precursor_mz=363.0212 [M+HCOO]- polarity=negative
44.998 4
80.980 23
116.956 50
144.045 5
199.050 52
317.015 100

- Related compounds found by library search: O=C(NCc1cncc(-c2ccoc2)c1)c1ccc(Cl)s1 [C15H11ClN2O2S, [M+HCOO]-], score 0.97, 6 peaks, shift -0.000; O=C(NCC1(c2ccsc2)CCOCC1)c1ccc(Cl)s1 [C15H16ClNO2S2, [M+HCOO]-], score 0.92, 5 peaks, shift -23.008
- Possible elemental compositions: C15H11ClN2O2S (+0.1 ppm), C14H13Cl2FO3 (+1.3 ppm), C13H10N4O2S2 (-4.8 ppm); 47 CHNOPSFCl formulas within 5 ppm
- Formula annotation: C15H11ClN2O2S
- In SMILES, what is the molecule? O=C(NCc1ccnc(-c2ccco2)c1)c1ccc(Cl)s1
- Instrument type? Orbitrap ID-X
- Collision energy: merged NCE 15/20/60
